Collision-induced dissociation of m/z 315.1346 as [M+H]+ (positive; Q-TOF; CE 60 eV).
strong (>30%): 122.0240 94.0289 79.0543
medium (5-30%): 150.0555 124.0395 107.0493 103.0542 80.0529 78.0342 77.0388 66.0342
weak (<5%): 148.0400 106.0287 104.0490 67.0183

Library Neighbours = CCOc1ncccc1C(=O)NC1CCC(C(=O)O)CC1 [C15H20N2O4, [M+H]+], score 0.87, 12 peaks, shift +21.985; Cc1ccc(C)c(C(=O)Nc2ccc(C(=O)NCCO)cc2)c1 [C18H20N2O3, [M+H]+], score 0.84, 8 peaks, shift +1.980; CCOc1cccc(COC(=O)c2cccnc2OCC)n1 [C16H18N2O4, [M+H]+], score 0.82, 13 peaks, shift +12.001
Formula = C17H18N2O4
Fragments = 124.0395 C6H6NO2+; 122.0240 C6H4NO2+; 107.0493 C7H7O+; 103.0542 C8H7+; 94.0289 C5H4NO+; 79.0543 C6H7+; 77.0388 C6H5+; 66.0342 C4H4N+
Smiles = CCOc1ncccc1C(=O)NC(CC(=O)O)c1ccccc1
Name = 3-[(2-ethoxypyridin-3-yl)formamido]-3-phenylpropanoic acid
